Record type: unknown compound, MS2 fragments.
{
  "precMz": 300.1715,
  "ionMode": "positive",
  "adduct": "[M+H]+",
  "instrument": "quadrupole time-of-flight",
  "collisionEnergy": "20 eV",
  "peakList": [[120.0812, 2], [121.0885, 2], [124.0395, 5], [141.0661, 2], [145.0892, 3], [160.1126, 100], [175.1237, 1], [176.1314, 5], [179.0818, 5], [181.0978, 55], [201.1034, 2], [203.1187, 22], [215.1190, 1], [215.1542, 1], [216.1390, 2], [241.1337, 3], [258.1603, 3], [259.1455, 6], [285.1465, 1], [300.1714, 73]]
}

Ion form [M+H]+; neutral M computed as 300.1715 - 1.0073 = 299.1642.
Entry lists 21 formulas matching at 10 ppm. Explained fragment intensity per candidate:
C14H22FN3O3 -1.0 ppm, 84%
C9H23ClFN7O +1.9 ppm, 86%
C8H23FN7O2P +2.5 ppm, 96%
C17H21N3O2 +2.8 ppm, 100%
C12H22ClN7 +5.7 ppm, 95%
C17H21N3O2 was retained as the molecular formula: +2.8 ppm, RDBE 9, best fragment agreement.
The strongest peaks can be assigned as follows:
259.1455 C15H19N2O2+, loss of acetonitrile (C2H3N)
203.1187 C12H15N2O+, loss of C5H7NO
181.0978 C9H13N2O2+, loss of C8H9N
176.1314 C11H16N2+, loss of C6H6NO2
160.1126 C11H14N+, loss of C6H8N2O2
Here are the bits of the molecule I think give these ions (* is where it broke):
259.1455 *c1ccccc1CN(C(=O)c1oc(C)nc1C)C(*)C
203.1187 *C(=O)N1Cc2ccccc2N(C)CC1C
176.1314 *N1Cc2ccccc2N(C)CC1C
160.1126 *Cc1ccccc1N(C)CC(*)C
Compound: CC1CN(C)c2ccccc2CN1C(=O)c1oc(C)nc1C; Formula: C17H21N3O2
